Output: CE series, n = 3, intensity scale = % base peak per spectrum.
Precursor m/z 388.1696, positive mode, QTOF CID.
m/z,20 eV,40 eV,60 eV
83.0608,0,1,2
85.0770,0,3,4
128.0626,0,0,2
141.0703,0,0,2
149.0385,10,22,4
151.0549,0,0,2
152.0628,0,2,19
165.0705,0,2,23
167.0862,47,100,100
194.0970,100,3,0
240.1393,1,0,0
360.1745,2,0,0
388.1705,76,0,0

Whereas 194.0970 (C14H12N+) is the most intense fragment under gentle conditions, 167.0862 (C13H11+) prevails under harsh ones.
Question: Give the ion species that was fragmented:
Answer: [M+H]+
Question: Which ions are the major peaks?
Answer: 194.0970 C14H12N+; 167.0862 C13H11+; 165.0705 C13H9+; 152.0628 C12H8+
Question: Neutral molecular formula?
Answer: C20H25N3O3S
Question: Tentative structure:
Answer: CN(C)S(=O)(=O)N1CCN(C(=O)Cc2ccc(-c3ccccc3)cc2)CC1
